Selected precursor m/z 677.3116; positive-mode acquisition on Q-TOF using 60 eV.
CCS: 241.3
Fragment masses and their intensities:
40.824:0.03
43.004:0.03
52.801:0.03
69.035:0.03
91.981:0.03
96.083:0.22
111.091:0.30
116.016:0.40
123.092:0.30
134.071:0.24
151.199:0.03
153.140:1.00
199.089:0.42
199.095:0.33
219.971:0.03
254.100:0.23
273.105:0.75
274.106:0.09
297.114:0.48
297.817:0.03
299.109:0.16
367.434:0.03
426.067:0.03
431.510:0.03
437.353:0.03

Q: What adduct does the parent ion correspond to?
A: [2M+H]+
Q: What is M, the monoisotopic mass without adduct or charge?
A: 338.1525
Q: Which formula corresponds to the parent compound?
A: C14H22N6O2S
Q: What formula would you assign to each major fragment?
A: 153.140 C9H17N2+; 111.091 C6H11N2+
Q: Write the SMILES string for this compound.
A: C1(n2nnnc2CS(=O)(=O)c2ncc(C(C)C)n2C(C)C)CC1
